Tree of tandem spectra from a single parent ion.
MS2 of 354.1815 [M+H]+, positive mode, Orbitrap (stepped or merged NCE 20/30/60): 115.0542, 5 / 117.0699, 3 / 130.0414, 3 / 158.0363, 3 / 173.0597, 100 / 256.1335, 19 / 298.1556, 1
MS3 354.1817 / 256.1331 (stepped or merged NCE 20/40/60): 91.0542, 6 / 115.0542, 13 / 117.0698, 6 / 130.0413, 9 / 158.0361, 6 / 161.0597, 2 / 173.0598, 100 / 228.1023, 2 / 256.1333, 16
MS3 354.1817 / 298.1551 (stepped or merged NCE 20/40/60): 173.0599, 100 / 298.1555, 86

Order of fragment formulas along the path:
C20H24N3O3+, minus C4H6N2O gives C16H18NO2+
C20H24N3O3+, minus C3H4O gives C17H20N3O2+
formula	C20H23N3O3
smiles	CCc1ccc2occ(C(=O)N3CCCCC3c3noc(CC)n3)c2c1
